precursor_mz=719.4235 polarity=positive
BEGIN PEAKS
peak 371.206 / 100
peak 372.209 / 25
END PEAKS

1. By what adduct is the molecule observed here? [2M+Na]+
2. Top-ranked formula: C18H28N4O3
3. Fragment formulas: 371.206 C18H28N4NaO3+
4. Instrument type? Bruker timsTOF Pro 2
5. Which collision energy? 20 eV
6. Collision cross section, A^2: 273.9
